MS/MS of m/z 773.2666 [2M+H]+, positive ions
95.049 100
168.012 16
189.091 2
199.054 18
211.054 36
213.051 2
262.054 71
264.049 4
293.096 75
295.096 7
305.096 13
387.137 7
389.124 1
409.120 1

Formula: C20H22N2O4S
Fragments: 305.096 C15H17N2O3S+; 293.096 C14H17N2O3S+; 262.054 C13H12NO3S+; 199.054 C8H11N2O2S+; 168.012 C7H6NO2S+; 95.049 C6H7O+
Smiles: o1c(C)ccc1CN(C)C(=O)c1ccc(C(=O)N(C)Cc2ccc(C)o2)s1
Instrument: Bruker timsTOF Pro 2
Collision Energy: 40 eV
Ccs: 278.0
